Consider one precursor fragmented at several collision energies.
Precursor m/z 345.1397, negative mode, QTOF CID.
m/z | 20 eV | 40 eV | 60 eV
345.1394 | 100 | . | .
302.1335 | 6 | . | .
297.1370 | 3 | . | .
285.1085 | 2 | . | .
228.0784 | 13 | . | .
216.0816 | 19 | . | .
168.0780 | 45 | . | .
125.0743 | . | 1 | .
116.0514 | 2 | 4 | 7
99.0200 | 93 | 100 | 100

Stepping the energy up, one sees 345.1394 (C17H21N4O2S-) lose its lead to 99.0200 (C3H3N2O2-).
Question: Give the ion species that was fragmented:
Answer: [M-H]-
Question: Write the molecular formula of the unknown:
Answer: C17H22N4O2S
Question: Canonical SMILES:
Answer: CSC1CCN(C(=O)C(Cc2c[nH]c3ccccc23)NC(N)=O)C1
